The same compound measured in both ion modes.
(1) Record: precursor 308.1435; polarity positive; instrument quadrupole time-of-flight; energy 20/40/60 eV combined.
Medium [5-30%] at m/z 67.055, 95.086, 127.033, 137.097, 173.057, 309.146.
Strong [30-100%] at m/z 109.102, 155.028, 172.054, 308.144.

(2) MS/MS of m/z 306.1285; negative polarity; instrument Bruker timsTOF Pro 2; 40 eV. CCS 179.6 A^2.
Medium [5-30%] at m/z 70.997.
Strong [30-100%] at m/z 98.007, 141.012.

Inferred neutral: 307.1362 from 308.1435 as [M+H]+; 307.1358 from 306.1285 as [M-H]-
1. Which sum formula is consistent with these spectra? C15H21N3O2S
2. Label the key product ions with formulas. from the [M+H]+ precursor, 172.054 C6H10N3OS+, 155.028 C6H7N2OS+, 109.102 C8H13+, 95.086 C7H11+, 67.055 C5H7+
3. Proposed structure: Cc1nc(CNC(=O)CC2CC3CCC2C3)sc1C(N)=O
